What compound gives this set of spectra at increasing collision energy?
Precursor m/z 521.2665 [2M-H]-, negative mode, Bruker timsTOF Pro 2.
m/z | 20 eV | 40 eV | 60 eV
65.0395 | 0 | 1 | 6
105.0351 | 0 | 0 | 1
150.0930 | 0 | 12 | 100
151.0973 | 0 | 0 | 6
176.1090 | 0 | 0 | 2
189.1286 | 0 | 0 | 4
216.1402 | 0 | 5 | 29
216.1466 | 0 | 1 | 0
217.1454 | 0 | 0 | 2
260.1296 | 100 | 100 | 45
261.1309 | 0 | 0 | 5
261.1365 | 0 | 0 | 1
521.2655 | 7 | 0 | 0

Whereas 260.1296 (C15H18NO3-) is the most intense fragment under gentle conditions, 150.0930 (C9H12NO-) prevails under harsh ones.
Main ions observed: 260.1296 C15H18NO3-; 216.1402 C14H18NO-; 150.0930 C9H12NO-. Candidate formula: C15H19NO3. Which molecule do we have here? (1RS,3SR,4SR)-3-[(1R,2S,3R,4R,5S)-tricyclo[3.2.1.0,2,4]octane-3-amido]bicyclo[2.1.0]pentane-1-carboxylic acid. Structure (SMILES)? O=C(NC1CC2(C(=O)O)CC12)C1C2C3CCC(C3)C12.
